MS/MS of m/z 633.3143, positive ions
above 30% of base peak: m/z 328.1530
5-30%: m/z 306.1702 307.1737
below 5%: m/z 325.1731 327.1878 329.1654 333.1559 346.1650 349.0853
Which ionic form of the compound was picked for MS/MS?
[2M+Na]+
State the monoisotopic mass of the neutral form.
305.1627
Top-ranked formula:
C17H23NO4
Instrument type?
Bruker timsTOF Pro 2
Energy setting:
20 eV
Collision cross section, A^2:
294.5
